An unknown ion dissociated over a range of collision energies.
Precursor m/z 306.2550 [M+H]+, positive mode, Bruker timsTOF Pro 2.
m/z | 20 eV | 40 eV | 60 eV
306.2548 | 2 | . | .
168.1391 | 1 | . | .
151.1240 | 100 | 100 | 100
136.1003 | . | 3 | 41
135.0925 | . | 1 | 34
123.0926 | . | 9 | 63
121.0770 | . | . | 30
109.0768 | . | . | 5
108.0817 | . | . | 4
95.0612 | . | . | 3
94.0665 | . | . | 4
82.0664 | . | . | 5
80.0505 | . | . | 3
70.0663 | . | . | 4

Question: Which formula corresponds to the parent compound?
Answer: C18H31N3O
Question: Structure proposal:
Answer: n1c(CC)c(CN2CC(C)(C)C2C2CCCO2)c(CC)n1C
